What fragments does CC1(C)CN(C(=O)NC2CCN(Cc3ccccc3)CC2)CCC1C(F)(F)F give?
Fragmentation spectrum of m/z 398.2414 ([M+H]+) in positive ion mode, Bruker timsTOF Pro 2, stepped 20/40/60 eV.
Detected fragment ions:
strong (>30%): 91.055 217.134 [C13H17N2O+] 398.243 [C21H31F3N3O+]
medium (5-30%): 152.069 [C6H9F3N+] 166.084 [C7H11F3N+] 174.128
weak (<5%): 125.074 208.095 [C9H13F3NO+]
Collision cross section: 193.9
